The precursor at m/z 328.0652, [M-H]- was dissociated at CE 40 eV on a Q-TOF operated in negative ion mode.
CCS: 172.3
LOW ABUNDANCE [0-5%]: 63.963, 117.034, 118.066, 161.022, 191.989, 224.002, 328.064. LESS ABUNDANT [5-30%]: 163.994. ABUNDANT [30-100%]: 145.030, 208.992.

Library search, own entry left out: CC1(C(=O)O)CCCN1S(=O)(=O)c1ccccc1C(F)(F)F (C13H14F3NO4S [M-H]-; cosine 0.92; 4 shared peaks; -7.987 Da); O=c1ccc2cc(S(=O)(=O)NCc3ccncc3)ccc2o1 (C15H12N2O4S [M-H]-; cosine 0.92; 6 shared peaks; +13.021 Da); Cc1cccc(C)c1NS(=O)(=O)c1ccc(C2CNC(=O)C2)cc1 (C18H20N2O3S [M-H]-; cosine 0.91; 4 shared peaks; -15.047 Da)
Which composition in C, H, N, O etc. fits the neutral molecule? C17H15NO4S
Q: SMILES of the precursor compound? c1cc(=O)oc2ccc(S(=O)(=O)NC(C)c3ccccc3)cc12
